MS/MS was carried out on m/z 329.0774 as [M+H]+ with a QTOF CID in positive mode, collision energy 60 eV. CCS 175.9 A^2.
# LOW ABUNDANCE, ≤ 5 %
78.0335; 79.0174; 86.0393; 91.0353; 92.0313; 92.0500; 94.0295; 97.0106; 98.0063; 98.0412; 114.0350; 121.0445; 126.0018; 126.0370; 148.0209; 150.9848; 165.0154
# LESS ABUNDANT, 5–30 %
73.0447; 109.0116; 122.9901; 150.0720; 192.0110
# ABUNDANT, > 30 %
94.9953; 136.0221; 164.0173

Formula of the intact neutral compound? C14H14F2N2O3S
Can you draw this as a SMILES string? Cc1nc(-c2cc(C(=O)N3CCC(O)(C(F)F)C3)co2)cs1
